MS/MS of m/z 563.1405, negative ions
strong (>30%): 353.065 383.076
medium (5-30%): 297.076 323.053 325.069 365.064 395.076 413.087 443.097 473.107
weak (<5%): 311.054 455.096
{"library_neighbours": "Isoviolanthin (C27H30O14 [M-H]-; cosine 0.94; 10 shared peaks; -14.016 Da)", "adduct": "[M-H]-", "candidate_formulas": "C26H28O14 (-0.2 ppm), C22H39Cl2O8PS (-0.5 ppm), C33H28ClF3OS (-4.2 ppm), C31H27ClF2N2O2S (+5.0 ppm); 391 CHNOPSFCl formulas within 5 ppm", "formula": "C26H28O14", "precursor_ion": "C26H27O14-", "neutral_losses": "C6H12O6 (a hexose) to 383.076", "class": "Flavonoids / Flavonoid glycosides", "np_class": "Shikimates and Phenylpropanoids; Flavonoids; Flavones", "name": "Schaftoside", "smiles": "c12c(O)c(C3OC(CO)C(O)C(O)C3O)c(O)c(C3OCC(O)C(O)C3O)c1oc(-c1ccc(O)cc1)cc2=O", "reported_from": "Passiflora incarnata, Vitex polygama, among others", "instrument": "Orbitrap ID-X", "collision_energy": "NCE 45%"}
